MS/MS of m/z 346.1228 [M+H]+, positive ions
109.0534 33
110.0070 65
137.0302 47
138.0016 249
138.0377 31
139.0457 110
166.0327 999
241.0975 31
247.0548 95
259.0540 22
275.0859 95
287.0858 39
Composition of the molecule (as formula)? C17H19N3O3S. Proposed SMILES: CCSc1ccc(C(=O)Nc2ccc(OCC(=O)NC)cc2)cn1. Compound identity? 6-(ethylsulfanyl)-N-{4-[(methylcarbamoyl)methoxy]phenyl}pyridine-3-carboxamide. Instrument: Bruker timsTOF Pro 2. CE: 40 eV. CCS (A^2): 176.6.
